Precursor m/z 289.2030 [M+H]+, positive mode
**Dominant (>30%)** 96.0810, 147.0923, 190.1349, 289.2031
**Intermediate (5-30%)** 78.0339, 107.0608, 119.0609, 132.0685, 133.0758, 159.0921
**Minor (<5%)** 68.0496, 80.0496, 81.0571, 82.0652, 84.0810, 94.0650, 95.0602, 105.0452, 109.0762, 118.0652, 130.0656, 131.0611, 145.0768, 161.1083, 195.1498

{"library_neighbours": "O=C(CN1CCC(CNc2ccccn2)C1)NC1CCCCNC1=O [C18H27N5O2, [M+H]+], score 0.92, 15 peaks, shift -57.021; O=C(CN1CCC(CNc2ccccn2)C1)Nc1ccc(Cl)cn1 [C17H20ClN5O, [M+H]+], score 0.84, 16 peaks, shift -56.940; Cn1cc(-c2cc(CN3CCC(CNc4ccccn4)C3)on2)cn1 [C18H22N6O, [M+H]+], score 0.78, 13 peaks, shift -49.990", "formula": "C16H24N4O", "rdbe": "7", "smiles": "CN(C(=O)CN1CCC(CNc2ccccn2)C1)C1CC1", "instrument": "Bruker timsTOF Pro 2", "collision_energy": "stepped 20/40/60 eV", "ccs": "167.3"}
